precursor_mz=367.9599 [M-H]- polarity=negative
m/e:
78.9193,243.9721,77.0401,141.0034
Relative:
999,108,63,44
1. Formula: C14H12BrNO4S
2. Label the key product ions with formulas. 141.0034 C6H5O2S-; 78.9193 Br-; 77.0401 C6H5-
3. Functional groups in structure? ester, methoxy, aniline nitrogen, sulfonamide, benzene ring, aryl bromide
4. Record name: methyl 2-benzenesulfonamido-5-bromobenzoate
5. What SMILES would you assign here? COC(=O)c1cc(Br)ccc1NS(=O)(=O)c1ccccc1
6. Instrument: Bruker timsTOF Pro 2
7. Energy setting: 60 eV
8. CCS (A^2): 170.9
